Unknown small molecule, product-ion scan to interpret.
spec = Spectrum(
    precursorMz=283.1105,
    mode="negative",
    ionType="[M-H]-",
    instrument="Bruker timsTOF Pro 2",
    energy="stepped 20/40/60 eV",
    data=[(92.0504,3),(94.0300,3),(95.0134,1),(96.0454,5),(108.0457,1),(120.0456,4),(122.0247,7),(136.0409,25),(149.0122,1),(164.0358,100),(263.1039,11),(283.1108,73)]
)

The [M-H]- assignment implies a neutral mass of 283.1105 + 1.0073 = 284.1178 Da.
Exam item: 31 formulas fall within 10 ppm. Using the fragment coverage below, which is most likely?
C13H17FN2O4 +1.9 ppm, 100%
C9H16N8OS +3.5 ppm, 93%
C16H16N2O3 +5.9 ppm, 93%
The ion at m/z 263.1039 discriminates the candidates: C13H17FN2O4 gives C13H15N2O4-, while C16H16N2O3 offers no subformula.
Fragments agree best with C13H17FN2O4, which has 6 rings plus double bonds and a +1.9 ppm error.
Interpreting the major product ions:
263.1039 C13H15N2O4-, loss of hydrogen fluoride (FH)
164.0358 C8H6NO3-, loss of C5H10FNO
136.0409 C7H6NO2-, loss of C6H10FNO2
122.0247 C6H4NO2-, loss of C7H12FNO2
96.0454 C5H6NO-, loss of C8H10FNO3
Substructures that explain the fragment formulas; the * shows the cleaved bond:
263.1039 *C1CC(CO)N(C(=O)Cn2c(C)cc(O)cc2=O)C1
164.0358 *C(=O)Cn1c(C)cc(O)cc1=O
136.0409 *Cn1c(C)cc(O)cc1=O
122.0247 *n1c(C)cc(O)cc1=O
The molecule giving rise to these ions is Cc1cc(O)cc(=O)n1CC(=O)N1CC(F)CC1CO (C13H17FN2O4).
